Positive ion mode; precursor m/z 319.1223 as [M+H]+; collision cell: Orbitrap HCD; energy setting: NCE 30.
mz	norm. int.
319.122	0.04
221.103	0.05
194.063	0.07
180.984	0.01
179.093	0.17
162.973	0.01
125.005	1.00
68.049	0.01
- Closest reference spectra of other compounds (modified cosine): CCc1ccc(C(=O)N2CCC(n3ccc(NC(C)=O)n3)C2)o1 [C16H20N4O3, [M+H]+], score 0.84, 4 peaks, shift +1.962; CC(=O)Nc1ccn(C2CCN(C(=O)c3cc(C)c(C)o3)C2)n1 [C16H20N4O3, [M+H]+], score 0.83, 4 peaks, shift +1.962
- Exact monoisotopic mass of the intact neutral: 318.1150
- Proposed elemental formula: C15H18N4O2S
- What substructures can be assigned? amide, pyrrolidine, thiophene, pyrazole
- In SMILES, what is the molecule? CC(=O)Nc1cnn(C2CCN(C(=O)c3cc(C)cs3)C2)c1
